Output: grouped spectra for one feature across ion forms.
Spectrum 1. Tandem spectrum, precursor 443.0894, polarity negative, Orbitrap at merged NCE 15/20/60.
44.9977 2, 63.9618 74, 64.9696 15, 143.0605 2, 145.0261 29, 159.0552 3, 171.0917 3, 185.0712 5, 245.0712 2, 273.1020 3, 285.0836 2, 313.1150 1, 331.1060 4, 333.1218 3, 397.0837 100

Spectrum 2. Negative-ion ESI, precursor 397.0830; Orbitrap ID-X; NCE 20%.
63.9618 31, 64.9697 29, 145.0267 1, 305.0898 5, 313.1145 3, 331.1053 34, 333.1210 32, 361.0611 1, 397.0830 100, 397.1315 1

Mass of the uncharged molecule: 398.0912 from 443.0894 as [M+HCOO]-, 398.0903 from 397.0830 as [M-H]-.
Formula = C18H17F3N2O3S
Fragments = from the [M-H]- precursor, 333.1210 C18H16F3N2O-, 331.1053 C18H14F3N2O-, 305.0898 C16H12F3N2O-, 64.9697 HO2S-, 63.9618 O2S-
Smiles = O=C(Nc1ccc(N2CCCCS2(=O)=O)cc1)c1ccccc1C(F)(F)F
